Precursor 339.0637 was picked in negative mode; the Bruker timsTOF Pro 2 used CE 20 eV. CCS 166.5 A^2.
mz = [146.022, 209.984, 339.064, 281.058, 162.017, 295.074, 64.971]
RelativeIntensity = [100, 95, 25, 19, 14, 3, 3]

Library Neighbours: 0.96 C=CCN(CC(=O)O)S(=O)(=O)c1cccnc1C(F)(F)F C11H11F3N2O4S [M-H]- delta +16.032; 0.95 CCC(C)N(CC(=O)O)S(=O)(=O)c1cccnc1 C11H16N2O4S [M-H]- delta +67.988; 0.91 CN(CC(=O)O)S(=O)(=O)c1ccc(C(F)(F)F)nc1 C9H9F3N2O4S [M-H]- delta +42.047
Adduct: [M-H]-
Formula: C12H15F3N2O4S
Fragments: 281.058 C10H12F3N2O2S-; 209.984 C6H3F3NO2S-; 146.022 C6H3F3N-
Groups: carboxylic acid, sulfonamide, pyridine, trifluoromethyl
Smiles: FC(F)(F)c1ncccc1S(=O)(=O)N(CC(=O)O)C(C)CC
